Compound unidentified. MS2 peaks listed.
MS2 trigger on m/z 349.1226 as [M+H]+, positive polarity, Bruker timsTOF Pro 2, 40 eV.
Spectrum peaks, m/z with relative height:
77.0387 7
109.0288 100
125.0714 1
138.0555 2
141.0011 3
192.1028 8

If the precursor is [M+H]+, then M = 349.1226 - 1.0073 = 348.1153 Da.
formula_candidates=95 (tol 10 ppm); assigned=C17H20N2O4S; error=+2.7 ppm; rdbe=9
Explained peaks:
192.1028 C11H14NO2+, loss of C6H7NO2S
141.0011 C6H5O2S+, loss of C11H16N2O2
109.0288 C6H5O2+, loss of C11H16N2O2S
77.0387 C6H5+, loss of C11H16N2O4S; phenyl
Fragments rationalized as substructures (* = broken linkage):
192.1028 *C1CCCN(C(=O)c2occc2C)C1
141.0011 *S(=O)(=O)c1ccccc1
109.0288 *C(=O)c1occc1C
77.0387 *c1ccccc1
Final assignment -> N-[1-(3-methylfuran-2-carbonyl)piperidin-3-yl]benzenesulfonamide, C17H20N2O4S, Cc1ccoc1C(=O)N1CCCC(NS(=O)(=O)c2ccccc2)C1
Stereochemistry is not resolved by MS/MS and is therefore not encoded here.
